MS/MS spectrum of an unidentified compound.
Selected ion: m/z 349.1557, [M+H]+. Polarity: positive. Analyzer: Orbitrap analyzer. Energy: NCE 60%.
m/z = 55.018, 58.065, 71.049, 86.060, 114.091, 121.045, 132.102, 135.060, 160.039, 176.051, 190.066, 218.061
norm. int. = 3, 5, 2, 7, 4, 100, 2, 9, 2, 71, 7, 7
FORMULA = C18H21FN2O4
SMILES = O=C(CCc1ncc(-c2ccccc2F)o1)N1CCOCC1CCO
